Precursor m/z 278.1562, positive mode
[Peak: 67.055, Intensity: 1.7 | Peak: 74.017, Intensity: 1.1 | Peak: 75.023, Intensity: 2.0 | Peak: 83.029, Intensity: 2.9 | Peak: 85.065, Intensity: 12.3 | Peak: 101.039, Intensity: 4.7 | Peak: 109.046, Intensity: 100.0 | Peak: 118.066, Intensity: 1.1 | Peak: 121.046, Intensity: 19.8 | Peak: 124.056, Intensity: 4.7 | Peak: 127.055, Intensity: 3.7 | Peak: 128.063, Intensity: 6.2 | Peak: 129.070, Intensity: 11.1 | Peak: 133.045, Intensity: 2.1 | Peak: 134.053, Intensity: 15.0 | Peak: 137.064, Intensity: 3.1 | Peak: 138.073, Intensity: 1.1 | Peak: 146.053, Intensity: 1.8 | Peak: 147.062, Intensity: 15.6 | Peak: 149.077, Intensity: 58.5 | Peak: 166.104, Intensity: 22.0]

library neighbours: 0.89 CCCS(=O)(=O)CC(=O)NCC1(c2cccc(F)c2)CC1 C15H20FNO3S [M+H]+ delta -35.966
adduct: [M+H]+
formula: C16H20FNO2
fragments: 166.104 C10H13FN+, 149.077 C10H10F+, 147.062 C10H8F+, 134.053 C9H7F+, 129.070 C10H9+, 121.046 C8H6F+, 109.046 C7H6F+, 85.065 C5H9O+
smiles: O=C(NCC1(c2cccc(F)c2)CC1)C1CCOCC1
name: N-{[1-(3-fluorophenyl)cyclopropyl]methyl}oxane-4-carboxamide
instrument: Bruker timsTOF Pro 2
collision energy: 40 eV
